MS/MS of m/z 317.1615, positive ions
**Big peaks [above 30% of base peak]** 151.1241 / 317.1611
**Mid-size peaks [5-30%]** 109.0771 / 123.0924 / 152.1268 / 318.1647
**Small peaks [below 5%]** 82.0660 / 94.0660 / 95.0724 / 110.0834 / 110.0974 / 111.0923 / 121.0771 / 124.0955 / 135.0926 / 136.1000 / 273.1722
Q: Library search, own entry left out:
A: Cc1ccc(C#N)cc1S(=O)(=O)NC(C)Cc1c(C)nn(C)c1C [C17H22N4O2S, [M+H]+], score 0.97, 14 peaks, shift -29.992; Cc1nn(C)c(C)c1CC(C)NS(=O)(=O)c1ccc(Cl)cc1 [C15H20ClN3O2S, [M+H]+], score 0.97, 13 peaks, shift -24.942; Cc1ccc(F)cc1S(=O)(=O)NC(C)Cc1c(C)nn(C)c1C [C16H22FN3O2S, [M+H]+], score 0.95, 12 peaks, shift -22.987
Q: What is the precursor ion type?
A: [M+H]+
Q: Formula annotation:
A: C16H20N4O3
Q: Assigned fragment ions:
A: 151.1241 C9H15N2+, 123.0924 C7H11N2+, 109.0771 C6H9N2+
Q: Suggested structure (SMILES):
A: Cc1nn(C)c(C)c1CC(C)NC(=O)c1cccc(C(=O)O)n1
Q: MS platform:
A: Bruker timsTOF Pro 2
Q: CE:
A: stepped 20/40/60 eV
Q: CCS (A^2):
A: 166.2
